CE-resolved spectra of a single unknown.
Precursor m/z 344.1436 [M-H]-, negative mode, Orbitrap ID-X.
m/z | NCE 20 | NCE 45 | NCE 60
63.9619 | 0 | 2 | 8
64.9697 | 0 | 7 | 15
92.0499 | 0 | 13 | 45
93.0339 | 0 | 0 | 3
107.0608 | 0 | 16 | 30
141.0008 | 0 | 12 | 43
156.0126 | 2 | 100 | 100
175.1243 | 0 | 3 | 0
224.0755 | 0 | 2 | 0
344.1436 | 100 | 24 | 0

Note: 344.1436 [C18H22N3O2S-] is the top peak at low CE, replaced by 156.0126 [C6H6NO2S-] once the energy is high.
{"fragments": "156.0126 C6H6NO2S-, 107.0608 C6H7N2-, 92.0499 C6H6N-, 64.9697 HO2S-", "formula": "C18H23N3O2S", "smiles": "Cc1cc(N2CCC(CNS(=O)(=O)c3ccccc3)CC2)ccn1"}
